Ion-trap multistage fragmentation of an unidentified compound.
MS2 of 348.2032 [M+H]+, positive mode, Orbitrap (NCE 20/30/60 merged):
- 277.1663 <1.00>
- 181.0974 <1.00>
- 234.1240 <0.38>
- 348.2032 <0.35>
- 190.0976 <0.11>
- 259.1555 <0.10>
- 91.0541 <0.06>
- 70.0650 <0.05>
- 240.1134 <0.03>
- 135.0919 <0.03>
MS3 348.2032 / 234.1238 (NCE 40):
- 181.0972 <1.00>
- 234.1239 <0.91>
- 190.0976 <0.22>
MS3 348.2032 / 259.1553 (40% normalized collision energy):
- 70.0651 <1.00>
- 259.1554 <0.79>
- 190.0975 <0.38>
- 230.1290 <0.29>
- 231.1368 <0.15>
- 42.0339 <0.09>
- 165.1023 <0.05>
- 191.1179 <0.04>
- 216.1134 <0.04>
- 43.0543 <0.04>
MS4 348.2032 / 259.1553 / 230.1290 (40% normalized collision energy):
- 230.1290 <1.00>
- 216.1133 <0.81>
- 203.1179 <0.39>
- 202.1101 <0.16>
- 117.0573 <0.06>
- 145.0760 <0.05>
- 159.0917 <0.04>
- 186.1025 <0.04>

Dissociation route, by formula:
C17H26N5O3+, minus C5H10N2O gives C12H16N3O2+
C17H26N5O3+, minus C3H7NO2 gives C14H19N4O+, minus CH3N gives C13H16N3O+
1. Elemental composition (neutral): C17H25N5O3
2. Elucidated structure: CCNC(=O)N1CCN(C(=O)c2cc(N3CCOCC3)ccn2)CC1
